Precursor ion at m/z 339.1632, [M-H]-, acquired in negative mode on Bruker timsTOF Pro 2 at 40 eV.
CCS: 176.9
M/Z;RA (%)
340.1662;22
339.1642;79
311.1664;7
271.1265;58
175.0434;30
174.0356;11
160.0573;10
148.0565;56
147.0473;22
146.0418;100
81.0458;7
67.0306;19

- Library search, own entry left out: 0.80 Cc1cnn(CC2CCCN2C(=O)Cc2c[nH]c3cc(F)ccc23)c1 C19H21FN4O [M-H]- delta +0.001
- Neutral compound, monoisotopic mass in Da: 340.1699
- Neutral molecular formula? C19H21FN4O
- Which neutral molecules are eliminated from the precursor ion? CO (carbon monoxide) to 311.1664
- how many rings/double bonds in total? 11
- Substructure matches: amide; benzene ring; indole; piperidine; pyrazole; aryl fluoride
- Structure, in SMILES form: O=C(Cc1c[nH]c2cc(F)ccc12)N1CCCCC1Cn1cccn1
